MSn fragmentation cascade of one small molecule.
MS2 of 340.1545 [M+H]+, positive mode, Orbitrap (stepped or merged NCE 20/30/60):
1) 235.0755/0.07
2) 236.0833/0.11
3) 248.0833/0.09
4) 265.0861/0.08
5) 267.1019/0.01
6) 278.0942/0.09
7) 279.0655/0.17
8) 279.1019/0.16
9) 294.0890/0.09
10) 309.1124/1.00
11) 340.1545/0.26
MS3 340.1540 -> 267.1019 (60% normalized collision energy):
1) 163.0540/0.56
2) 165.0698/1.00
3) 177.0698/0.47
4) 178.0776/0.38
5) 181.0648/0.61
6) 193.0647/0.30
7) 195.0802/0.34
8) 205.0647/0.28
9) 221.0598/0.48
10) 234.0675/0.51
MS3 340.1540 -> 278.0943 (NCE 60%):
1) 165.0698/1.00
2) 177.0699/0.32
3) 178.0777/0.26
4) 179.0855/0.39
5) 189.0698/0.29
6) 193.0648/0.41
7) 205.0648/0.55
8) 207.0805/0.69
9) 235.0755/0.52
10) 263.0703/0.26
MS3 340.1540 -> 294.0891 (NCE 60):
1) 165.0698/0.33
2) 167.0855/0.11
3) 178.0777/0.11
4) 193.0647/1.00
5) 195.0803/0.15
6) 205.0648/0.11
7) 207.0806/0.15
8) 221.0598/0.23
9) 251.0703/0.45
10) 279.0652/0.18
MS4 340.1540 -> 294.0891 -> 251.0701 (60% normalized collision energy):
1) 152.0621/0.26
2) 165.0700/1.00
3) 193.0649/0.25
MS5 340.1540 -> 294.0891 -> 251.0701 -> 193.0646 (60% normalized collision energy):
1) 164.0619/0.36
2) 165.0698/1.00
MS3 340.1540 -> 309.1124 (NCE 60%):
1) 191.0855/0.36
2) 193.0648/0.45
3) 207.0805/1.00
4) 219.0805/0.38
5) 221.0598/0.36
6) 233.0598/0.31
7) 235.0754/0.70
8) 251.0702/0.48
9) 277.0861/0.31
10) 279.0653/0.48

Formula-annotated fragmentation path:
C20H22NO4+ -(C3H7NO)-> C17H15O3+
C20H22NO4+ -(C2H8NO)-> C18H14O3+
C20H22NO4+ -(C2H8N)-> C18H14O4+ -(C2H3O)-> C16H11O3+ -(C2H2O2)-> C14H9O+
C20H22NO4+ -(CH5N)-> C19H17O4+
Determine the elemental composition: C20H21NO4. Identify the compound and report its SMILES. COc1ccc2c(c1OC)CC1c3c(cc4c(c3-2)OCO4)CCN1C. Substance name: Crebanine. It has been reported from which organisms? Stephania venosa, Stephania bancroftii, Stephania cephalantha, Stephania abyssinica and others.
